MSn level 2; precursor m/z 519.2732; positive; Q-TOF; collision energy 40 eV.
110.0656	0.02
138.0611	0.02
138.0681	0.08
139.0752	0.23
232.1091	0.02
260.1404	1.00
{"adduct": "[2M+H]+", "neutral_mass": "259.1321", "formula": "C14H17N3O2", "fragments": "260.1404 C14H18N3O2+; 138.0681 C6H8N3O+", "rdbe": "8", "smiles": "CCc1ccccc1OCc1nnc2n1CCOC2"}
